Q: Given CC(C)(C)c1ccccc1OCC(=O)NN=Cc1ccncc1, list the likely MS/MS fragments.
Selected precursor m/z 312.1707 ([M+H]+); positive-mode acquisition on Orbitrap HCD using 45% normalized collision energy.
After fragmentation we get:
(79.0412,5) (C5H5N+)
(80.0490,2) (C5H6N+)
(93.0569,11)
(105.0443,100) (C6H5N2+)
(119.0600,4)
(120.0677,16)
(162.0659,5) (C8H8N3O+)
